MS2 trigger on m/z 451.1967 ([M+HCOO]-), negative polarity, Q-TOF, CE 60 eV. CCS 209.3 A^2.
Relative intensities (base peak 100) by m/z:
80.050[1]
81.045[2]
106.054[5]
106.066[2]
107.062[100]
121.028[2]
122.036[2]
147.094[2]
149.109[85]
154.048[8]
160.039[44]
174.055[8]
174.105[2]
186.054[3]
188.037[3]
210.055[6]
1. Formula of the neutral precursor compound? C21H25F3N4O
2. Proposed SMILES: c1(C2CC2)c(C(=O)NC2CCN(c3ccc(C(F)(F)F)cc3)C2)cnn1CCC
